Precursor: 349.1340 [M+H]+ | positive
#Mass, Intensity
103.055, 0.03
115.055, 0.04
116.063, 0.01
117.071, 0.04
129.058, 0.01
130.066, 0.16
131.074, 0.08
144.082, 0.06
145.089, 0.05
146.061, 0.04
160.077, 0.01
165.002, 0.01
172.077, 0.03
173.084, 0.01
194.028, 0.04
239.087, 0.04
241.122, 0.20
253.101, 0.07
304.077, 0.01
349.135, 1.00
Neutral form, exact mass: 348.1256. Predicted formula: C16H20N4O3S. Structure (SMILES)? CN(C)S(=O)(=O)c1cccc2c1CCN(C(=O)Cn1ccnc1)C2. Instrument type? Bruker timsTOF Pro 2. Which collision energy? stepped 20/40/60 eV. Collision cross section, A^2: 174.8.
